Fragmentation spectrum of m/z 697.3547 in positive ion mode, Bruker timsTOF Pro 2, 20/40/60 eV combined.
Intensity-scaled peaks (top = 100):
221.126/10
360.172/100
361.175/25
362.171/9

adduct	[2M+Na]+
formula	C17H27N3O2S
groups	amide, lactam, thiazole
smiles	Cc1nc(C)c(C(C)N(C)C(=O)CC(C)N2CCCCC2=O)s1
